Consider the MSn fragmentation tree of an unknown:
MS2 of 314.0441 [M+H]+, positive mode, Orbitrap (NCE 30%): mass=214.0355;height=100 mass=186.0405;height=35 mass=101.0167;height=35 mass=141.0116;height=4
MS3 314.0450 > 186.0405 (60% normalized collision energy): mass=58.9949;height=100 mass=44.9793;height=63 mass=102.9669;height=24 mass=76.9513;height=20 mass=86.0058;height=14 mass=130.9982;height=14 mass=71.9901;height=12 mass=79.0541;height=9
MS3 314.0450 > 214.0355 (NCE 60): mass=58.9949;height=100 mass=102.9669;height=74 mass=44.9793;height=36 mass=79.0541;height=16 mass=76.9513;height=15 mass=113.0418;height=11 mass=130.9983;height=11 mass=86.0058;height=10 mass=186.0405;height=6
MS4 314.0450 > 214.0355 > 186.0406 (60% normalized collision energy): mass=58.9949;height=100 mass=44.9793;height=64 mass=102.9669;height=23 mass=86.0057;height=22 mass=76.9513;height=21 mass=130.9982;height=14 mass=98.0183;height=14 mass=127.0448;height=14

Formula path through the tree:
C12H16N3OS3+ -(C4H4N2OS)-> C8H12NS2+
C12H16N3OS3+ -(C3H4N2S)-> C9H12NOS2+ -(CO)-> C8H12NS2+
formula: C12H15N3OS3
name: 2-[(4-tert-butyl-1,3-thiazol-2-yl)sulfanyl]-N-(1,3-thiazol-2-yl)acetamide
smiles: CC(C)(C)c1csc(SCC(=O)Nc2nccs2)n1
